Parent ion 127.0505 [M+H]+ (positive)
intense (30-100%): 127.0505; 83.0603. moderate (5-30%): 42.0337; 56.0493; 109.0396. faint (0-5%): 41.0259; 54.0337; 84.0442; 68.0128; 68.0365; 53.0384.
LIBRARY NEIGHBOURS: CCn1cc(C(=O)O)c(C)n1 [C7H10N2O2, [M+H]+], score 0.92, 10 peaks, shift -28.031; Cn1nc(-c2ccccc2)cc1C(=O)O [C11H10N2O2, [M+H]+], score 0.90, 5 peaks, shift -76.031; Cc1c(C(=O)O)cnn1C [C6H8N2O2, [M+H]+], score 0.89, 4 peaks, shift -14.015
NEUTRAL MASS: 126.0429
FORMULA: C5H6N2O2
PRECURSOR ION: C5H7N2O2+
FRAGMENTS: 109.0396 C5H5N2O+, 83.0603 C4H7N2+
SMILES: Cc1[nH]ncc1C(=O)O
NAME: 3-Methyl-1H-pyrazole-4-carboxylic acid
INSTRUMENT: Orbitrap ID-X, MSn scans merged into one pseudo-MS2
COLLISION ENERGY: NCE 20/30/40/60 merged
